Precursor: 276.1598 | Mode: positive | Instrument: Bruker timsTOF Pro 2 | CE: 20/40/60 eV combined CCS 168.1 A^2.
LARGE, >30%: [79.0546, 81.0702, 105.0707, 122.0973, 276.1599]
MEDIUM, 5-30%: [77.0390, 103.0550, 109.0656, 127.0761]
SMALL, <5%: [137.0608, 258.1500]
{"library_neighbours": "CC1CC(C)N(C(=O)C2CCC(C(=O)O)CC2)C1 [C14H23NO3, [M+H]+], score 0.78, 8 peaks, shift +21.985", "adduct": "[M+H]+", "formula": "C16H21NO3", "fragments": "127.0761 C7H11O2+; 122.0973 C8H12N+; 109.0656 C7H9O+; 105.0707 C8H9+; 103.0550 C8H7+; 81.0702 C6H9+; 79.0546 C6H7+; 77.0390 C6H5+", "diagnostic_ions": "77.0390 = phenyl", "smiles": "O=C(O)C1CCC(C(=O)NCCc2ccccc2)CC1"}
